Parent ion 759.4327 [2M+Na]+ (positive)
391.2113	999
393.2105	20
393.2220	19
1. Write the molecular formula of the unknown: C21H28N4O2
2. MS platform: Bruker timsTOF Pro 2
3. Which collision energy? 40 eV
4. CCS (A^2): 269.7
